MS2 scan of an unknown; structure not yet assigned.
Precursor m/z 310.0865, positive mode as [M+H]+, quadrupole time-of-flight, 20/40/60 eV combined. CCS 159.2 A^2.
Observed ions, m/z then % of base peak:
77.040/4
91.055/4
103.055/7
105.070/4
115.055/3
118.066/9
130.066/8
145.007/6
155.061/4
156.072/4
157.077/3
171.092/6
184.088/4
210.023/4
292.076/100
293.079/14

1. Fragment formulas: 292.076 C13H14N3O3S+, 145.007 C4H5N2O2S+, 130.066 C9H8N+, 118.066 C8H8N+, 105.070 C8H9+, 103.055 C8H7+, 91.055 C7H7+, 77.040 C6H5+
2. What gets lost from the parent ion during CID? H2O (water) to 292.076
3. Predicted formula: C13H15N3O4S
4. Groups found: carboxylic acid; sulfonamide; benzene ring; pyrazole
5. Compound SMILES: Cn1nccc1S(=O)(=O)NCCc1cccc(C(=O)O)c1
